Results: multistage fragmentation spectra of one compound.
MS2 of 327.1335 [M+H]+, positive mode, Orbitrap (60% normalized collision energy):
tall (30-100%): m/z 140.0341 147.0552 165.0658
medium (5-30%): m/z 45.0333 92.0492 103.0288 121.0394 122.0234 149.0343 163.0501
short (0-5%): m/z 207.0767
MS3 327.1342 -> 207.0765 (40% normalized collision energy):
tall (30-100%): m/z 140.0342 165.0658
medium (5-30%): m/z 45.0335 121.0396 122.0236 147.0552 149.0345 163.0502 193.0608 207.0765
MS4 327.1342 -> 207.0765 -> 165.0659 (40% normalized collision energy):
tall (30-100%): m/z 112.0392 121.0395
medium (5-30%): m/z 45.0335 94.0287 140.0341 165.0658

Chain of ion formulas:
C18H19N2O4+ -(C8H8O)-> C10H11N2O3+ -(C2H2O)-> C8H9N2O2+
What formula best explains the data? C18H18N2O4. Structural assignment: COC(=O)c1cccc(C(=O)N2CCOc3ccccc3C2C)n1.
